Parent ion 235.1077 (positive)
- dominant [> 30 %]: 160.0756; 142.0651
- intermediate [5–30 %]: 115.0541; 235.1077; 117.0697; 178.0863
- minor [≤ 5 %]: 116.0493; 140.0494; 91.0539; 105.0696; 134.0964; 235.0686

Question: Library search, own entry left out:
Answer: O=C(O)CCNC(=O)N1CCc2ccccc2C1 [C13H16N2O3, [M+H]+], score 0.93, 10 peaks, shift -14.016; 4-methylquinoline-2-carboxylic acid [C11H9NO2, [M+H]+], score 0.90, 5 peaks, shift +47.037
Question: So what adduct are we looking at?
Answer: [M+H]+
Question: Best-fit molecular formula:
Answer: C12H14N2O3
Question: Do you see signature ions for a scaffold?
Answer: 91.0539 = benzyl/tropylium
Question: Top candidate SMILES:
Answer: O=C(O)CNC(=O)N1CCc2ccccc2C1
Question: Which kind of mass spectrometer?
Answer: Orbitrap ID-X
Question: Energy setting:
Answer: stepped or merged NCE 15/20/60
